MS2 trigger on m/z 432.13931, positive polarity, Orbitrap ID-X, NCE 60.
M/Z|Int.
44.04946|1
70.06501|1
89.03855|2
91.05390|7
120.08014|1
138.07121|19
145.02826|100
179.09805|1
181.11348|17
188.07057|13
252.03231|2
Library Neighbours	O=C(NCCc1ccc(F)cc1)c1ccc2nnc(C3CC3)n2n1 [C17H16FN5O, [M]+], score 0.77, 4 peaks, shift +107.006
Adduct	[M+H]+
Neutral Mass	431.1315
Candidate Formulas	C29H18FNO2 (-0.3 ppm), C21H22FN3O4S (+1.2 ppm), C20H24ClF2NO5 (+2.1 ppm), C14H19F2N9O3S (+4.8 ppm); 103 CHNOPSFCl formulas within 5 ppm
Formula	C21H22FN3O4S
Smiles	O=C(NCCS(=O)(=O)N1CCN(c2ccccc2F)CC1)c1cc2ccccc2o1
